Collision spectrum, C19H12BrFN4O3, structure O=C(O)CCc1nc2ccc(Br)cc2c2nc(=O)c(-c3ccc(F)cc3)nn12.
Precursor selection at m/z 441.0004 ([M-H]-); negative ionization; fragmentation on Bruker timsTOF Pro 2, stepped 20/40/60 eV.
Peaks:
440.9991 22
397.0100 100
368.9954 11
367.9827 8
354.0037 4
343.9835 11
275.9775 56
232.9718 3
196.0521 3
135.0253 5
78.9183 29
